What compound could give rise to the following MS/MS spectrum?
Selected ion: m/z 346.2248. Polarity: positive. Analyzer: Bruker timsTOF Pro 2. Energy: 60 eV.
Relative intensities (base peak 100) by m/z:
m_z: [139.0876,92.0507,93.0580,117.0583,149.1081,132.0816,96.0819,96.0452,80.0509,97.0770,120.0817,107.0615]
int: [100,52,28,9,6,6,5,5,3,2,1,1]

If [M+H]+ is correct, the neutral compound is 346.2248 - 1.0073 = 345.2175 Da.
Formula: C18H27N5O2, +3.0 ppm, RDBE 8 (one of 17 candidates at 10 ppm).
Top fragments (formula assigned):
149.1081 C9H13N2+, loss of C9H15N3O2
139.0876 C7H11N2O+, loss of C11H17N3O
132.0816 C9H10N+, loss of C9H18N4O2
117.0583 C8H7N+, loss of C10H21N4O2
96.0819 C6H10N+, loss of C12H18N4O2
93.0580 C6H7N+, loss of C12H21N4O2
92.0507 C6H6N+, loss of C12H22N4O2
Each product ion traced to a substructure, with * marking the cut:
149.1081 *N(Cc1ccccn1)C1CC1
96.0819 *CN1CCC(*)CC1
93.0580 *Cc1ccccn1
92.0507 *Cc1ccccn1
The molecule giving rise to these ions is CNC(=O)CN1CCC(NC(=O)N(Cc2ccccn2)C2CC2)CC1 (C18H27N5O2).
